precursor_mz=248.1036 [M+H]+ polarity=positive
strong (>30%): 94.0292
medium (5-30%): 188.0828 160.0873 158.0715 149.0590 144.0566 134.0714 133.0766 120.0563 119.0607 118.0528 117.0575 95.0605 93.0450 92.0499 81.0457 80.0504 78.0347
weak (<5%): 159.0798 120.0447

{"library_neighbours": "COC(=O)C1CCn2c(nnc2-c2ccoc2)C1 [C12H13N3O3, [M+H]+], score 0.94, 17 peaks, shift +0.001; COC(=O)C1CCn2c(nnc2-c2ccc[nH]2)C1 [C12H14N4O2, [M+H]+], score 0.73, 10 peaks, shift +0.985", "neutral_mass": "247.0957", "formula": "C12H13N3O3", "smiles": "c12nnc(-c3ccoc3)n1CC(C(=O)OC)CC2", "instrument": "Bruker timsTOF Pro 2", "collision_energy": "60 eV", "ccs": "151.8"}
